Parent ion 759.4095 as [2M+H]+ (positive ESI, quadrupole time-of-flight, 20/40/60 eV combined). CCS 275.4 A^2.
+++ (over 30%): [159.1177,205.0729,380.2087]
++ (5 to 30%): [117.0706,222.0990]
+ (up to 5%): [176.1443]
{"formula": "C21H25N5O2", "fragments": "380.2087 C21H26N5O2+; 222.0990 C9H12N5O2+; 205.0729 C9H9N4O2+; 159.1177 C12H15+; 117.0706 C9H9+", "smiles": "Cn1ncc2c(=O)[nH]c(CCC(=O)NC3CCC(C)(C)c4ccccc43)nc21"}
